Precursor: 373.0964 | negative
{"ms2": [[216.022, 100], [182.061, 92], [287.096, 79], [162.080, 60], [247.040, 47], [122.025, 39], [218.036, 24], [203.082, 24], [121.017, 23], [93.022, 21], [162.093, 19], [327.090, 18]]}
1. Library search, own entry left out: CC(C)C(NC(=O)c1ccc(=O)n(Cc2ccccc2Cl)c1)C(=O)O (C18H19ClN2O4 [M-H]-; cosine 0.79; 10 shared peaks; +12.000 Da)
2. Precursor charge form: [M-H]-
3. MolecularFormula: C19H19ClN2O4
4. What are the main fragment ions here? 327.090 C18H16ClN2O2-; 287.096 C16H16ClN2O-; 216.022 C12H7ClNO-; 203.082 C11H11N2O2-; 182.061 C12H8NO-; 122.025 C6H4NO2-
5. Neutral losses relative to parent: CH2O2 (formic acid (or H2O + CO)) to 327.090
6. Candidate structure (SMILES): O=C(NC1(C(=O)O)CCCC1)c1ccc(=O)n(Cc2ccccc2Cl)c1
7. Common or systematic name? 1-{1-[(2-chlorophenyl)methyl]-6-oxo-1,6-dihydropyridine-3-amido}cyclopentane-1-carboxylic acid
8. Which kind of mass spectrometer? Bruker timsTOF Pro 2
9. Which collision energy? 40 eV
10. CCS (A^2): 194.1
